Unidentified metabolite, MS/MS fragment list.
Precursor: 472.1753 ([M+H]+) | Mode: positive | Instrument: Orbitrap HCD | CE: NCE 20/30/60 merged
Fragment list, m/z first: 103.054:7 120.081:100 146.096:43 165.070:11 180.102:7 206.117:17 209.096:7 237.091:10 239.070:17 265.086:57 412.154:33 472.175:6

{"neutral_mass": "471.1682", "precursor_ion": "C28H26NO6+", "fragments": "412.154 C26H22NO4+, 265.086 C17H13O3+, 206.117 C12H16NO2+, 146.096 C10H12N+, 120.081 C8H10N+", "diagnostic_ions": "120.081 = phenylalanine immonium", "formula": "C28H25NO6", "rdbe": "17", "class": "Neoflavonoids", "groups": "ester; amide; methoxy; benzene ring", "smiles": "COC(=O)C(Cc1ccccc1)NC(=O)C(C)Oc1ccc2c(-c3ccccc3)cc(=O)oc2c1", "name": "EiM07-19709"}
